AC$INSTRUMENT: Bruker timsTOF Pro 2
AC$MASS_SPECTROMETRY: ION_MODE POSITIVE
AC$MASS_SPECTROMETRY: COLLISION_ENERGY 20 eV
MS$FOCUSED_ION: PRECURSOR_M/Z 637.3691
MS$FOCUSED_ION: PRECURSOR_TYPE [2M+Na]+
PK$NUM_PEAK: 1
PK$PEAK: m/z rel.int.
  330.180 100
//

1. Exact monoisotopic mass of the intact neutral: 307.1896
2. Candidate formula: C16H25N3O3
3. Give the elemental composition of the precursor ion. C32H50N6NaO6+
4. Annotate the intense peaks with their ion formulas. 330.180 C16H25N3NaO3+
